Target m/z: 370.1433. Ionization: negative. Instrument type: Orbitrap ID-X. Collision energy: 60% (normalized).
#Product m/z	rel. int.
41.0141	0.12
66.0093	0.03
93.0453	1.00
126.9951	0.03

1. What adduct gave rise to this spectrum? [M-H]-
2. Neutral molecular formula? C19H22ClN5O
3. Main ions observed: 93.0453 C5H5N2-; 41.0141 CHN2-
4. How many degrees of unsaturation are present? 11
5. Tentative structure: N#CNC(=NCCCCCCOc1ccc(Cl)cc1)Nc1ccncc1
